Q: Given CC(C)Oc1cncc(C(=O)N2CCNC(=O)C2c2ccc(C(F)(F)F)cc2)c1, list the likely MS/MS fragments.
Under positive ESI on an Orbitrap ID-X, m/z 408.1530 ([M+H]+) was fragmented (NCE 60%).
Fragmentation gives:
m/e          Int.
44.0493      50
94.0285      195
95.0363      85
112.0391     264
122.0234     1000
124.0390     71
127.0352     26
153.0510     24
165.0659     830
200.0688     21
224.0759     72
278.0938     29
